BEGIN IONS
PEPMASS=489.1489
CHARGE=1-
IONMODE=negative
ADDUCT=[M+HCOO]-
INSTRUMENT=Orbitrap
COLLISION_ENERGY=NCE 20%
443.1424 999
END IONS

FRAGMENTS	443.1424 C18H27N4O5S2-
FORMULA	C18H28N4O5S2
GROUPS	amide, sulfonamide, benzene ring, piperazine
SMILES	CC(=O)Nc1ccc(S(=O)(=O)N2CCN(S(=O)(=O)N3CCCCCC3)CC2)cc1
